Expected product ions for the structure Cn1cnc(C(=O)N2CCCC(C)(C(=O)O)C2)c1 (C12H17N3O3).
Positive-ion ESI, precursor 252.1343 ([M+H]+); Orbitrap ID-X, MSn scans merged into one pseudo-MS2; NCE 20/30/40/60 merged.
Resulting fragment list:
42.034; 8%
52.018; 2%
54.034; 14%
68.013; 3%
81.045; 12%
98.096; 3%
109.040; 38%
127.050; 100%
206.129; 50%
234.124; 26%
252.134; 36%
